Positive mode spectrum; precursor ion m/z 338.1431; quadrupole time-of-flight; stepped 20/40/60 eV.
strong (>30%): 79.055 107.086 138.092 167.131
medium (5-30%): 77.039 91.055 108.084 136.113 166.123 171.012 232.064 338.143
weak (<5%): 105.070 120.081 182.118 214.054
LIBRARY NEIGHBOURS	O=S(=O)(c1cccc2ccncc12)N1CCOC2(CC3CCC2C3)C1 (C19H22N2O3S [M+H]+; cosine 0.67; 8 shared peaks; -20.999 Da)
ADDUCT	[M+H]+
FORMULA	C17H23NO4S
SMILES	C1N(S(=O)(=O)c2ccccc2OC)CCOC12CC1CCC2C1
